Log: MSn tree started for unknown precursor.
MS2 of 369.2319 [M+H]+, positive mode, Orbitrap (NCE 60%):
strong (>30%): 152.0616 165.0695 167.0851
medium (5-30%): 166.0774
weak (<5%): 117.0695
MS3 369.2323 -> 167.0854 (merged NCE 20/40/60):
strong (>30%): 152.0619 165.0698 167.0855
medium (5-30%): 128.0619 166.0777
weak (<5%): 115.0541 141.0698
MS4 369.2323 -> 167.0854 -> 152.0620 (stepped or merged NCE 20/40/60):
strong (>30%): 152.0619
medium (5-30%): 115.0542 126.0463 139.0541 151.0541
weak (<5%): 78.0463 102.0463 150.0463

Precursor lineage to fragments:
C26H29N2+ -(C13H18N2)-> C13H11+ -(CH3)-> C12H8+
Chemical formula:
C26H28N2
Molecular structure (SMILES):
C(=Cc1ccccc1)CN1CCN(C(c2ccccc2)c2ccccc2)CC1
Identified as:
cinnarizine
